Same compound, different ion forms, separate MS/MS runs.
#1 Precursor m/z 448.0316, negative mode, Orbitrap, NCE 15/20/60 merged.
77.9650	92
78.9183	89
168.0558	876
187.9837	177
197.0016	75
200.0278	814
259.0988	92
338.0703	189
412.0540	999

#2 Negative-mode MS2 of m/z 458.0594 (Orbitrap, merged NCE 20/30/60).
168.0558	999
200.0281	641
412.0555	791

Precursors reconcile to 413.0622 from 448.0316 as [M+Cl]-, 413.0612 from 458.0594 as [M+HCOO]-.
Best-fit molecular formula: C18H15N5O3S2
Top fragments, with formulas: from the [M+Cl]- precursor, 412.0540 C18H14N5O3S2-, 77.9650 NO2S-
Output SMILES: NS(=O)(=O)c1ccc(NC(=O)CSc2nnc3ccc4ccccc4n23)cc1
